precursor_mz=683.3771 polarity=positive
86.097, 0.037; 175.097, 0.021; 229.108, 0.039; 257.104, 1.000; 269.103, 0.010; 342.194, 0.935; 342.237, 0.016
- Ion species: [2M+H]+
- Neutral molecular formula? C18H23N5O2
- What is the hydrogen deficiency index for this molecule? 10
- Enter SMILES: Cc1ccc(-c2nnc(NC(=O)C3CC(=O)N(CC(C)C)C3)[nH]2)cc1
- MS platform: Bruker timsTOF Pro 2
- Energy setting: 40 eV
- Collision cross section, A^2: 270.3
